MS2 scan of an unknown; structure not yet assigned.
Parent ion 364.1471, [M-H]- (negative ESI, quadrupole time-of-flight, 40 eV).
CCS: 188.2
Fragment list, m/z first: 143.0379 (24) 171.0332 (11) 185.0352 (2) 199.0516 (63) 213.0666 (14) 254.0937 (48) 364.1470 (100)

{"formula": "C21H20FN3O2", "groups": "amide; secondary amine; benzene ring; pyridine; piperazine; aryl fluoride", "name": "4-{3-[(4-fluorophenyl)methyl]piperazine-1-carbonyl}-1,2-dihydroisoquinolin-1-one", "smiles": "[nH]1cc(C(=O)N2CCNC(Cc3ccc(F)cc3)C2)c2ccccc2c1=O"}
